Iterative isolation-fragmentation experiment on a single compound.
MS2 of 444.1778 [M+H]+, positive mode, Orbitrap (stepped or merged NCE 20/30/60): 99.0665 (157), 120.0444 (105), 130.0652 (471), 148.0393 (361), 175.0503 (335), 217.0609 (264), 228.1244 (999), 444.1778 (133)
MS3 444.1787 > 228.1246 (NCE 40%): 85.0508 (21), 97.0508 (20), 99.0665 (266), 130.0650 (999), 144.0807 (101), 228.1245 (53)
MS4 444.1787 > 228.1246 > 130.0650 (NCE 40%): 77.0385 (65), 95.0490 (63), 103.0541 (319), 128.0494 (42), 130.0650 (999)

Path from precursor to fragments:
C23H22N7O3+ -(C11H8N2O3)-> C12H14N5+ -(C3H6N4)-> C9H8N+
Write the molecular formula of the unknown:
C23H21N7O3
Based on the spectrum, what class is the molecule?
Organoheterocyclic compounds / Benzodiazepines
Candidate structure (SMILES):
O=C(CC1NC(=O)c2ccccc2NC1=O)Nc1n[nH]c(CCc2c[nH]c3ccccc23)n1
